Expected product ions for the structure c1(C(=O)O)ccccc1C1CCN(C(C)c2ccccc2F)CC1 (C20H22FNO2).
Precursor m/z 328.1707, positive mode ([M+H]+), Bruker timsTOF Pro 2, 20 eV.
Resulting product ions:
strong (>30%): 123.061 206.118 328.171
weak (<5%): 143.086 188.108 204.103
